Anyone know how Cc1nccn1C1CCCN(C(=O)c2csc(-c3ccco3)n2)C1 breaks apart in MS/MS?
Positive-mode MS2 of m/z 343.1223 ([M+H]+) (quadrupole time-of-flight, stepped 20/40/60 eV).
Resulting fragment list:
106.0295 477
150.0017 120
177.9967 999
179.9933 59
207.0234 60
261.0703 570
263.0674 44
343.1232 318
CCS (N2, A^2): 179.5
